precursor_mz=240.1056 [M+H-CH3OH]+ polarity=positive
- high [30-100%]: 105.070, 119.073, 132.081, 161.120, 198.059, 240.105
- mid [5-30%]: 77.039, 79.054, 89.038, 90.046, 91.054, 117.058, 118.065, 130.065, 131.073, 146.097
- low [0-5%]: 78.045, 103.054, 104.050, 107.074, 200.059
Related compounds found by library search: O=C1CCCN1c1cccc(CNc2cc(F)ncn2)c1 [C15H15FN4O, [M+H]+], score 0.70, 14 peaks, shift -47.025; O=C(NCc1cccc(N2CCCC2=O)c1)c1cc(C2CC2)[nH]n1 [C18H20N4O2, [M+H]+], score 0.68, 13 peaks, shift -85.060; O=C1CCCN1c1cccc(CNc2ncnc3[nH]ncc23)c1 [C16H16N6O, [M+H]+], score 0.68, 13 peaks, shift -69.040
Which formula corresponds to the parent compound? C13H21NO3S
Major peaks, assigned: 198.059 C9H12NO2S+, 161.120 C11H15N+, 146.097 C10H12N+, 132.081 C9H10N+, 91.054 C7H7+
Suggested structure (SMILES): CCC(COC)Nc1ccc(C)c(S(C)(=O)=O)c1
Known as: 3-methanesulfonyl-N-(1-methoxybutan-2-yl)-4-methylaniline
MS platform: Bruker timsTOF Pro 2
CE: 20/40/60 eV combined
CCS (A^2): 157.3
